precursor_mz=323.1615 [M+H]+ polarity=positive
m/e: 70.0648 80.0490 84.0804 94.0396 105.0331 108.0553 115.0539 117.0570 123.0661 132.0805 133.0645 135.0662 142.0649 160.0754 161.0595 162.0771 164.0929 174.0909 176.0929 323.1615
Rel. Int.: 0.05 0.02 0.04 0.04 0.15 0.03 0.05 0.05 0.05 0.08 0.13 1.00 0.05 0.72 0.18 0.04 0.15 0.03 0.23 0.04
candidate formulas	C17H18N6O (0.0 ppm), C22H20F2 (+2.8 ppm), C16H22N2O5 (+4.2 ppm); 20 CHNOPSFCl formulas within 5 ppm
formula	C17H18N6O
groups	pyridine; piperidine
smiles	Cc1nnc2c(N3CC4CC(C3)c3cccc(=O)n3C4)nccn12
name	11-{3-methyl-[1,2,4]triazolo[4,3-a]pyrazin-8-yl}-7,11-diazatricyclo[7.3.1.0^{2,7}]trideca-2,4-dien-6-one
instrument	Orbitrap ID-X
collision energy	NCE 60%
